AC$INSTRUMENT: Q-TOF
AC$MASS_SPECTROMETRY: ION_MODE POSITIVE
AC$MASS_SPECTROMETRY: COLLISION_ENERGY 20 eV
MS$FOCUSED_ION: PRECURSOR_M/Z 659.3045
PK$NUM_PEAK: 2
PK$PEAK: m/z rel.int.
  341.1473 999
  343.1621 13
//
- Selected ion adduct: [2M+Na]+
- neutral_monoisotopic_mass: 318.1580
- Which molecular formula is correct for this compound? C17H22N2O4
- What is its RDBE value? 8
